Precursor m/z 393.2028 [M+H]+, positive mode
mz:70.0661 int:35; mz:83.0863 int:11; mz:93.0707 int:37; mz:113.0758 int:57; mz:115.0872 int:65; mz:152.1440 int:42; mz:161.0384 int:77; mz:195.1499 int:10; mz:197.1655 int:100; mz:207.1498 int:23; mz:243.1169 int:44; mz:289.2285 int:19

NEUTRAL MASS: 392.1945
FORMULA: C18H30F2N2O3S
PRECURSOR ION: C18H31F2N2O3S+
FRAGMENTS: 197.1655 C11H21N2O+, 152.1440 C10H18N+, 115.0872 C5H11N2O+, 113.0758 C7H10F+, 70.0661 C4H8N+
SMILES: O=C1C(NS(=O)(=O)CC2CCCCC2(F)F)CCCN1C1CCCCC1
INSTRUMENT: Bruker timsTOF Pro 2
COLLISION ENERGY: 40 eV
CCS: 192.6
